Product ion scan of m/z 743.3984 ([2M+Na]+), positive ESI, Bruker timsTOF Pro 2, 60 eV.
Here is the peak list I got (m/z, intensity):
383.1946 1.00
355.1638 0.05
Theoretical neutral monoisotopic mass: 360.2049. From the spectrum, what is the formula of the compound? C20H28N2O4. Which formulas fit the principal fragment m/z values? 383.1946 C20H28N2NaO4+; 355.1638 C18H24N2NaO4+. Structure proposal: COCCC1(C(=O)NCc2cccc(NC(=O)C3CCCO3)c2)CCC1. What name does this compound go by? N-[3-({[1-(2-methoxyethyl)cyclobutyl]formamido}methyl)phenyl]oxolane-2-carboxamide.
